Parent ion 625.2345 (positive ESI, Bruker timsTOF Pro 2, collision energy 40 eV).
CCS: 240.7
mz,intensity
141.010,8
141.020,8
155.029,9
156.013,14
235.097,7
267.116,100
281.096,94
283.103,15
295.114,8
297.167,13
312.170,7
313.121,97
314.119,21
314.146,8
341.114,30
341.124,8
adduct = [2M+H]+
neutral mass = 312.1144
formula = C14H20N2O4S
fragments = 313.121 C14H21N2O4S+, 267.116 C13H19N2O2S+, 141.010 C5H5N2OS+
smiles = COCc1ncsc1C(=O)NC1(C(=O)O)CCCCCC1
